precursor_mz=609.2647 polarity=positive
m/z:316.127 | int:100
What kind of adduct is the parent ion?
[2M+Na]+
Formula:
C14H19N3O4
Annotated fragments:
316.127 C14H19N3NaO4+
MS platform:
Bruker timsTOF Pro 2
Which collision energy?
20 eV
Collision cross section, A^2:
229.8
